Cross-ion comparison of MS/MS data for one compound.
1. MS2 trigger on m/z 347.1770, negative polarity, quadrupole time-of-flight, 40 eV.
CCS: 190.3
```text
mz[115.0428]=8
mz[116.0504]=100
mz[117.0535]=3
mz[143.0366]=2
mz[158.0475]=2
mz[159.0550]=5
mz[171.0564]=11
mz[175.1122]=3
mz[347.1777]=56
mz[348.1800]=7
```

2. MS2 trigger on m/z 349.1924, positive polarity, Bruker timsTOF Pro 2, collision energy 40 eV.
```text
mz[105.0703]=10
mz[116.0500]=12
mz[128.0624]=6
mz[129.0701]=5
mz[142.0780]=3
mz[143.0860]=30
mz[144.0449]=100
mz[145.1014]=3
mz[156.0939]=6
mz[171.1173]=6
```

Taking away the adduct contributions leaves 348.1843 from 347.1770 as [M-H]-; 348.1851 from 349.1924 as [M+H]+.
{"formula": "C22H24N2O2", "fragments": "from the [M+H]+ precursor, 144.0449 C9H6NO+, 143.0860 C11H11+, 128.0624 C10H8+, 116.0500 C8H6N+, 105.0703 C8H9+", "smiles": "Cc1ccc(C2OCCCC2CNC(=O)c2ccc(CC#N)cc2)cc1"}
